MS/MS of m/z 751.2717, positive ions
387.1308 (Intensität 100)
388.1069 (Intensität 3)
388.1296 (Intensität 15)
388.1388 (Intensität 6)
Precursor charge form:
[2M+Na]+
What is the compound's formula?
C19H19F3N2O2
RDBE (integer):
10
Which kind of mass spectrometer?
Bruker timsTOF Pro 2
CE:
60 eV
Collision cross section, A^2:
259.6
